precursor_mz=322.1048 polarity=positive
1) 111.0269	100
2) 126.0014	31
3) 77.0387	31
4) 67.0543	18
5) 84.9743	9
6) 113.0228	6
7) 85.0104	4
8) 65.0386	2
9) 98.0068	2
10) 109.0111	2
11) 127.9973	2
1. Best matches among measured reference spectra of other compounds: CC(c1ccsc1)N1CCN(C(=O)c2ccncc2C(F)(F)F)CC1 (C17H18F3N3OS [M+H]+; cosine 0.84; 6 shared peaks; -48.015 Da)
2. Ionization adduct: [M+H]+
3. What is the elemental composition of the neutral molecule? C15H19N3OS2
4. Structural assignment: Cc1nscc1C(=O)N1CCN(C(C)c2ccsc2)CC1
5. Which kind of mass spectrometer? Bruker timsTOF Pro 2
6. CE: 60 eV
7. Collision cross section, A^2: 177.6
